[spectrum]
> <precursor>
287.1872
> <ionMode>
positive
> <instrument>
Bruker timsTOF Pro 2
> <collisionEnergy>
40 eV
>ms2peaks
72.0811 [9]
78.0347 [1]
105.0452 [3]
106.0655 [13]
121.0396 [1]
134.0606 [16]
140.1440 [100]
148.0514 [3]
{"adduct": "[M+H]+", "formula": "C16H22N4O", "smiles": "CCC1CCCN(C(C)c2nc(-c3ccncc3)no2)C1"}
